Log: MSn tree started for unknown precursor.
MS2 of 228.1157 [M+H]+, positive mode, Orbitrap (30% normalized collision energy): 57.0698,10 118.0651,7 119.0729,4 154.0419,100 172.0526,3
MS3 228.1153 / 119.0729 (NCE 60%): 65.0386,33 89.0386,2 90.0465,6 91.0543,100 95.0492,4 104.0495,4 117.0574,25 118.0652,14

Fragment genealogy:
C12H19ClNO+, minus C4H10ClO gives C8H9N+
{"formula": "C12H18ClNO", "class": "Benzene and substituted derivatives / Halobenzenes", "smiles": "CC(C)(C)NCC(O)c1ccccc1Cl", "name": "2-(tert-butylamino)-1-(2-chlorophenyl)ethanol"}
